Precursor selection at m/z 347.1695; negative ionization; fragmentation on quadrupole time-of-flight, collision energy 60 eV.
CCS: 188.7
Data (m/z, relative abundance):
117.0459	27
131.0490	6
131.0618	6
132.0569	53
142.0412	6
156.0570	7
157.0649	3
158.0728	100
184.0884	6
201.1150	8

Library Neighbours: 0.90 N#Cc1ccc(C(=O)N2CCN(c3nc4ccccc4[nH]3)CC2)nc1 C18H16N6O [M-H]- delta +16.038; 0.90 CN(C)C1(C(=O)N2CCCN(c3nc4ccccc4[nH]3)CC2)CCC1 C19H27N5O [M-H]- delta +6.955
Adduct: [M-H]-
Candidate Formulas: C20H26ClFN2 (-0.2 ppm), C18H22F2N4O (+1.7 ppm), C8H26ClFN10S (+9.4 ppm); 45 CHNOPSFCl formulas within 10 ppm
Formula: C18H22F2N4O
Groups: amide, benzene ring, piperazine, imidazole
Smiles: O=C(C1CCC(F)(F)CC1)N1CCN(c2nc3ccccc3[nH]2)CC1
Name: 2-[4-(4,4-difluorocyclohexanecarbonyl)piperazin-1-yl]-1H-1,3-benzodiazole
